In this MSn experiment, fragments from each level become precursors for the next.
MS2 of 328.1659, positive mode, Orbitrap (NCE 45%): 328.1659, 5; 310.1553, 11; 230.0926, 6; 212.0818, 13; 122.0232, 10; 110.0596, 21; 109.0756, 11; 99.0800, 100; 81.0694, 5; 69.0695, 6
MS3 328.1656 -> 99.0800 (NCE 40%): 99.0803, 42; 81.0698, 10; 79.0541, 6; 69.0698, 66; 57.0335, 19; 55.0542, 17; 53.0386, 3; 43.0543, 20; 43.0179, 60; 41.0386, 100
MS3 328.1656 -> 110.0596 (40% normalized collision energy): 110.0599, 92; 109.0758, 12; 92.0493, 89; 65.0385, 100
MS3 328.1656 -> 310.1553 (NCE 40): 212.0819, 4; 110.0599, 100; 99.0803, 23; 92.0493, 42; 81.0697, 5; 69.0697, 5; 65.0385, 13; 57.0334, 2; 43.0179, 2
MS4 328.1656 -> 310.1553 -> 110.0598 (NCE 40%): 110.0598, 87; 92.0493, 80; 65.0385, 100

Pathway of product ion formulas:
C18H22N3O3+ -(C12H11N3O2)-> C6H11O+
C18H22N3O3+ -(C12H14N2O2)-> C6H8NO+
C18H22N3O3+ -(H2O)-> C18H20N3O2+ -(C12H12N2O)-> C6H8NO+
- Which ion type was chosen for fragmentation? [M+H]+
- Deduce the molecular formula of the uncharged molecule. C18H21N3O3
- What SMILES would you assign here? O(CC1CCOCC1)c1ccc(C(=O)Nc2cccc(C)n2)cn1
